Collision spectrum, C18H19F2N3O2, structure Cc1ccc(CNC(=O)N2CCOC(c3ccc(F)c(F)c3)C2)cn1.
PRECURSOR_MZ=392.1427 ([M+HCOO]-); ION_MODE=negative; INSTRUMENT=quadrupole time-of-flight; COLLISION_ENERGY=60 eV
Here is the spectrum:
# DOMINANT, above 30% of base peak
113.0212 [C6H3F2-], 127.0369 [C7H5F2-], 148.0572 [C9H7FN-], 155.0302, 158.0609 [C10H8NO-], 168.0626 [C9H8F2N-]
# INTERMEDIATE, 5-30%
141.0163 [C7H3F2O-], 152.0320 [C8H4F2N-]
Collision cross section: 192.6
